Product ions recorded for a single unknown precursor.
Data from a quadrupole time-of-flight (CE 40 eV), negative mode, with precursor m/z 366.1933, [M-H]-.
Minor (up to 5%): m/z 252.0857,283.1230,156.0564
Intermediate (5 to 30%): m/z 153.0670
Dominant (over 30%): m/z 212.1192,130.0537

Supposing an [M-H]- ion, M works out to 366.1933 + 1.0073 = 367.2006 Da.
Taking C20H25N5O2 from the 33 candidates at 10 ppm (-0.7 ppm error, RDBE 11).
Here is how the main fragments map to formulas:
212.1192 C13H14N3-, loss of C7H10N2O2
153.0670 C7H9N2O2-, loss of C13H15N3
130.0537 C8H6N2-, loss of C12H18N3O2
Each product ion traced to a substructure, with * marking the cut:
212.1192 *C1CCCCN1Cc1ccc2cn[nH]c2c1
153.0670 *c1nnc(C2CCOCC2)o1
130.0537 *Cc1ccc2cn[nH]c2c1
Spectrum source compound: c1cc2cn[nH]c2cc1CN1CCCCC1c1nnc(C2CCOCC2)o1, C20H25N5O2.
